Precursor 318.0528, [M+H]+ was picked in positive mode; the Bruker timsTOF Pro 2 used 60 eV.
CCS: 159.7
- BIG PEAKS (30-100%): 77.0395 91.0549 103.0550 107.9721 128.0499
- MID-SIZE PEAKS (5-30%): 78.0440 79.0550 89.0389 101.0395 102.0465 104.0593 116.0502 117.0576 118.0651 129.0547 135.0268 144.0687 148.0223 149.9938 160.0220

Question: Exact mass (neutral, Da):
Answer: 317.0446
Question: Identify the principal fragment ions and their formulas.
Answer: 149.9938 C3H2F2N3S+; 128.0499 C9H6N+; 118.0651 C8H8N+; 117.0576 C8H7N+; 89.0389 C7H5+
Question: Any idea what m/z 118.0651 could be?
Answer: C8H8N+
Question: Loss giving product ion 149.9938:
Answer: C9H9FO2
Question: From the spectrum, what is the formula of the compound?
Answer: C12H10F3N3O2S
Question: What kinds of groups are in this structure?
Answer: carboxylic acid, aniline nitrogen, benzene ring, trifluoromethyl
Question: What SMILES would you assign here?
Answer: O=C(O)C(Cc1ccccc1)Nc1nc(C(F)(F)F)ns1
